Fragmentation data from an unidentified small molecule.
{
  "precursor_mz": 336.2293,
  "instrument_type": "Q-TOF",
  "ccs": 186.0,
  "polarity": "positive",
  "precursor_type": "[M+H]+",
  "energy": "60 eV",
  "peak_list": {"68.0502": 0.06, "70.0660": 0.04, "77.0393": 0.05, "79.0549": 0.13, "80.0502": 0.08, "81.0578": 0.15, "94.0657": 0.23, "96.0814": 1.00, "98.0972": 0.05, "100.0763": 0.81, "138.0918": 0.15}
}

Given [M+H]+, one obtains M = 336.2293 - 1.0073 = 335.2220 Da.
Taking C18H29N3O3 from the 16 candidates at 10 ppm (+3.4 ppm error, RDBE 6).
Breaking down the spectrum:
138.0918 C8H12NO+, loss of C10H18N2O2
100.0763 C5H10NO+, loss of C13H20N2O2; methylene-morpholinium
96.0814 C6H10N+, loss of C12H20N2O3
94.0657 C6H8N+, loss of C12H22N2O3
81.0578 C5H7N+, loss of C13H23N2O3
Final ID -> C1(C(=O)N2CCOCC2)CCCCN1Cc1ncc(C(C)(C)C)o1 | C18H29N3O3
